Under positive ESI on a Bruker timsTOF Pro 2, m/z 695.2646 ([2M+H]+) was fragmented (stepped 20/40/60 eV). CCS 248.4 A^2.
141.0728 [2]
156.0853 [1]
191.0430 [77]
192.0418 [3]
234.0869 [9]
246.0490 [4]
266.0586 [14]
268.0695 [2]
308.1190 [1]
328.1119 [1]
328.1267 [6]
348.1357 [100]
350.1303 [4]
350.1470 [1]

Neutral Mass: 347.1279
Formula: C15H20F3N3OS
Smiles: CCn1cc(C(=O)N2CCSC3CCCCC32)c(C(F)(F)F)n1
